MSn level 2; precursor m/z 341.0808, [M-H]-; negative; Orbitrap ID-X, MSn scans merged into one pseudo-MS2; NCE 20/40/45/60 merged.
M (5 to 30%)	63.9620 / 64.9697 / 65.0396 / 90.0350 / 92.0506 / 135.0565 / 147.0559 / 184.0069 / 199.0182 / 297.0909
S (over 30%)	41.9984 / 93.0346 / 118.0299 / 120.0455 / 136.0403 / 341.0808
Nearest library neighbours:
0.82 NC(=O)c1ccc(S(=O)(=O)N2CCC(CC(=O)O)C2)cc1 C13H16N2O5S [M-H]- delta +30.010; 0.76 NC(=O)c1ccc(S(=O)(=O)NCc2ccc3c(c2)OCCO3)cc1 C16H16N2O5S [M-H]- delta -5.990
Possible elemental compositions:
C9H16ClF5N4O2 (-0.3 ppm), C14H18N2O6S (-1.4 ppm), C13H16FN4O4P (-3.6 ppm); 48 CHNOPSFCl formulas within 5 ppm
Molecular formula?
C14H18N2O6S
Can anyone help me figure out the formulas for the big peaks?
184.0069 C7H6NO3S-, 120.0455 C7H6NO-, 118.0299 C7H4NO-, 93.0346 C6H5O-, 41.9984 CNO-
Annotated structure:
COC1(C(=O)O)CCN(S(=O)(=O)c2ccc(C(N)=O)cc2)CC1
